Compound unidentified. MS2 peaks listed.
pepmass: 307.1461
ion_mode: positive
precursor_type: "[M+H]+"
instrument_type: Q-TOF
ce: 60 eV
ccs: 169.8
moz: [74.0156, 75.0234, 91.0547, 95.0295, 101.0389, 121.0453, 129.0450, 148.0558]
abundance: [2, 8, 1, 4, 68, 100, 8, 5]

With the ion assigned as [M+H]+, the free molecule has mass 307.1461 - 1.0073 = 306.1388.
34 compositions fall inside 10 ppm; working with C16H19FN2O3 (+2.8 ppm; RDBE 8).
Peak-by-peak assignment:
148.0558 C9H7FN+, loss of C7H13NO3
129.0450 C8H5N2+, loss of C8H15FO3
95.0295 C6H4F+, loss of C10H16N2O3
75.0234 C6H3+, loss of C10H17FN2O3
The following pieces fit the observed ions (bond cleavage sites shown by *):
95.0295 *c1ccc(F)cc1
75.0234 *c1ccc(*)cc1
Pretty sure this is C1COC(COC)CN1Cc1coc(-c2ccc(F)cc2)n1 - formula checks out as C16H19FN2O3.
